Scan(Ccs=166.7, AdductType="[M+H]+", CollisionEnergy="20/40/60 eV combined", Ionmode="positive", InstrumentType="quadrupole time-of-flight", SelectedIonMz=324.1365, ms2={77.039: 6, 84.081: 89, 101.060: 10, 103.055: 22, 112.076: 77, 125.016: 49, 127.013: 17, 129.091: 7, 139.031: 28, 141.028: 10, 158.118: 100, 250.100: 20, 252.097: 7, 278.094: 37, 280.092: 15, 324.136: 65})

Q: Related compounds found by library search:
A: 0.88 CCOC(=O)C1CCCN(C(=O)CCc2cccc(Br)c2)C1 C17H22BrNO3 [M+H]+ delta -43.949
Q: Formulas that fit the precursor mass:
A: C12H19F2N3O5 (-0.2 ppm), C10H22ClN7OS (-0.9 ppm), C17H22ClNO3 (+1.2 ppm), C12H22ClF4NO2 (+5.3 ppm), C13H26NO4PS (-8.6 ppm); 43 CHNOPSFCl formulas within 10 ppm
Q: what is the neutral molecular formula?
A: C17H22ClNO3
Q: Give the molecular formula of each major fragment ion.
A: 158.118 C8H16NO2+, 112.076 C6H10NO+, 84.081 C5H10N+
Q: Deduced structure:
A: CCOC(=O)C1CCCN(C(=O)CCc2ccc(Cl)cc2)C1
